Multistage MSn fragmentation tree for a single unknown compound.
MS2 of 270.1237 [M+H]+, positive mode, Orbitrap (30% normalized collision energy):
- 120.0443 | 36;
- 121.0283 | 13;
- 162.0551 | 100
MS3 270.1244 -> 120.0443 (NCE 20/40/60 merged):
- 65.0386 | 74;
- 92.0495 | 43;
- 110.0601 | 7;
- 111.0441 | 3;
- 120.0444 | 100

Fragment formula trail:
C15H16N3O2+ -(C8H10N2O)-> C7H6NO+
Elemental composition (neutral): C15H15N3O2. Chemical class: Benzene and substituted derivatives / Anilides. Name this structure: Tacedinaline. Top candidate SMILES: CC(=O)Nc1ccc(C(=O)Nc2ccccc2N)cc1.
